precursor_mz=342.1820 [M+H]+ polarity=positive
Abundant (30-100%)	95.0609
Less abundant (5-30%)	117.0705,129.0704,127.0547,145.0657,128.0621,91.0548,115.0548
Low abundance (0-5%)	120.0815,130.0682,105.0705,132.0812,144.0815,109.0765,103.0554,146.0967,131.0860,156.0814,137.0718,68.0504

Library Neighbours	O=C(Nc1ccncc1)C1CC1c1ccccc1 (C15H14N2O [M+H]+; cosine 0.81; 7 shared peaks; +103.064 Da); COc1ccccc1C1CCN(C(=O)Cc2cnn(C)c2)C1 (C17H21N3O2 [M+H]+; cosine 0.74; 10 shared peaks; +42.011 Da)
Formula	C19H23N3O3
Smiles	COC(=O)C1CN(C(=O)CCc2cnn(C)c2)CC1c1ccccc1
Instrument	Bruker timsTOF Pro 2
Collision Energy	60 eV
Ccs	185.8
